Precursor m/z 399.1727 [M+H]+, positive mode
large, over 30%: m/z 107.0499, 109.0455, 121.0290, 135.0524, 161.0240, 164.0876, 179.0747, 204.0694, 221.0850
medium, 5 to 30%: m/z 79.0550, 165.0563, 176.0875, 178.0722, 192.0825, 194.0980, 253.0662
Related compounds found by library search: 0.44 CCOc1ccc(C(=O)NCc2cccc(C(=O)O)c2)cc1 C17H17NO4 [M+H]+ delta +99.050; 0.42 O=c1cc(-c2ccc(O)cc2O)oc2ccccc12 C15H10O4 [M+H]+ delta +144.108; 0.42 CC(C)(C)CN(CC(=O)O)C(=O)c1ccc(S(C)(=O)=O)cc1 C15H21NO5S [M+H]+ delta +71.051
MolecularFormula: C22H23FN2O4
Informative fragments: 109.0455 = fluorobenzyl
Tentative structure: O=C(NC1CC1)c1cccc(OCC(=O)N2CCOC(c3ccc(F)cc3)C2)c1
Instrument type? Bruker timsTOF Pro 2
Energy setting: 40 eV
CCS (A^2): 197.9
